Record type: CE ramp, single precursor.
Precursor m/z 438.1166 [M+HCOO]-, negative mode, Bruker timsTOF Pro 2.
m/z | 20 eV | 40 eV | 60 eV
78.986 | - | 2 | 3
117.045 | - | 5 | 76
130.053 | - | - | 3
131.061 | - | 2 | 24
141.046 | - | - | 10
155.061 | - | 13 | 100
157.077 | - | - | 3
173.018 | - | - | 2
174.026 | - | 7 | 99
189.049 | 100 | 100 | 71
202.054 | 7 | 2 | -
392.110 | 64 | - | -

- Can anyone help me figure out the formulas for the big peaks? 392.110 C18H22N3O3S2-, 189.049 C10H9N2S-
- State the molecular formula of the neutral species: C18H23N3O3S2
- Resolved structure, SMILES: c1sc(C)cc1-c1ncccc1NC(=O)NC1CCC(S(C)(=O)=O)CC1
